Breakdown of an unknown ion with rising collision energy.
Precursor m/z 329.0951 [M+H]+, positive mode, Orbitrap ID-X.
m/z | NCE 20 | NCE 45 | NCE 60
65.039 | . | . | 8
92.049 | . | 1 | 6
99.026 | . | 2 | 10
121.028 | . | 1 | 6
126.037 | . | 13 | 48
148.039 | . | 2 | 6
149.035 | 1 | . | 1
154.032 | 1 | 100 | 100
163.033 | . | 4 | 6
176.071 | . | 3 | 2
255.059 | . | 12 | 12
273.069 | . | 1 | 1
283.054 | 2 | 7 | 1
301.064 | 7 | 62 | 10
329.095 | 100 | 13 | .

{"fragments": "301.064 C15H13N2O3S+; 255.059 C14H11N2OS+", "formula": "C17H16N2O3S", "smiles": "CCOC(=O)c1cccc(Oc2ncnc3sc(C)c(C)c23)c1"}
